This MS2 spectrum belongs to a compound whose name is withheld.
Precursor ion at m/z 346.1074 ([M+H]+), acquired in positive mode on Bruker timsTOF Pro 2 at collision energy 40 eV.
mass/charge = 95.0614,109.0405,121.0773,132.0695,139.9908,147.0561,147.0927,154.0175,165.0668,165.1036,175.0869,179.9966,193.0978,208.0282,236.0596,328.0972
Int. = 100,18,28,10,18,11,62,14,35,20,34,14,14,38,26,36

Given [M+H]+, one obtains M = 346.1074 - 1.0073 = 345.1001 Da.
Elemental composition C16H16ClN5O2 (+2.5 ppm, RDBE 11), picked from 79 formulas within 10 ppm.
The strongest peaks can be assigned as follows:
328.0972 C16H15ClN5O+, loss of water (H2O)
236.0596 C11H11ClN3O+, loss of C5H6N2O
208.0282 C9H7ClN3O+, loss of C7H10N2O
179.9966 C7H3ClN3O+, loss of C9H14N2O
165.1036 C9H13N2O+, loss of C7H4ClN3O
154.0175 C6H5ClN3+, loss of C10H12N2O2
147.0561 C8H7N2O+, loss of C8H10ClN3O
109.0405 C5H5N2O+, loss of C11H12ClN3O
95.0614 C5H7N2+, loss of C11H10ClN3O2
For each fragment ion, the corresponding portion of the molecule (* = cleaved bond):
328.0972 *CCCC(c1nnc(-c2ccncc2Cl)o1)C(*)c1cnn(C)c1
236.0596 *CCCC(*)c1nnc(-c2ccncc2Cl)o1
208.0282 *CC(*)c1nnc(-c2ccncc2Cl)o1
179.9966 *c1nnc(-c2ccncc2Cl)o1
Conclusion: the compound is Cn1cc(C2OCCCC2c2nnc(-c3ccncc3Cl)o2)cn1, formula C16H16ClN5O2.
